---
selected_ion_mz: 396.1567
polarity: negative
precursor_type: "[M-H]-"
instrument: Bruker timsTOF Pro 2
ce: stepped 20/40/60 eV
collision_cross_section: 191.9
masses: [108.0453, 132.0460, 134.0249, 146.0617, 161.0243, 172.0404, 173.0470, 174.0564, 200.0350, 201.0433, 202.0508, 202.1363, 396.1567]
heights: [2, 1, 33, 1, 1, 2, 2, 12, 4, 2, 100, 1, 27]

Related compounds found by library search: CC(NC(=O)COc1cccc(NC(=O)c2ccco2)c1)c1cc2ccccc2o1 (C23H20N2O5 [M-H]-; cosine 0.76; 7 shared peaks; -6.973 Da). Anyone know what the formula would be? C21H23N3O5. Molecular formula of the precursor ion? C21H22N3O5-. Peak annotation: 202.0508 C11H8NO3-; 200.0350 C11H6NO3-; 174.0564 C10H8NO2-; 134.0249 C7H4NO2-. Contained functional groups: amide; benzene ring; pyrrolidine; furan. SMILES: c1c(NC(=O)c2ccco2)cccc1OCC(=O)N1CCCC1C(=O)NC1CC1.
